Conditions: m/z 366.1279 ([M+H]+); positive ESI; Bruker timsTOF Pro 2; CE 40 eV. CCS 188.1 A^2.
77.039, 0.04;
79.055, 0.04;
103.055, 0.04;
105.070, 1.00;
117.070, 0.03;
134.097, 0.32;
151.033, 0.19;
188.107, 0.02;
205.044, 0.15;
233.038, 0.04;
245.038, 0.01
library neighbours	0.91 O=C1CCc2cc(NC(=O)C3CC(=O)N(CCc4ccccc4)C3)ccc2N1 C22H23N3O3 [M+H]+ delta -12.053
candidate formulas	C20H19N3O2S (+2.3 ppm), C17H17F2N3O4 (+5.2 ppm), C13H26Cl2FNO5 (+9.4 ppm); 101 CHNOPSFCl formulas within 10 ppm
formula	C20H19N3O2S
fragments	205.044 C10H9N2OS+, 151.033 C7H7N2S+, 134.097 C9H12N+, 117.070 C9H9+, 105.070 C8H9+, 103.055 C8H7+, 79.055 C6H7+, 77.039 C6H5+
diagnostic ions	77.039 = phenyl
smiles	O=C(Nc1ccc2scnc2c1)C1CC(=O)N(CCc2ccccc2)C1
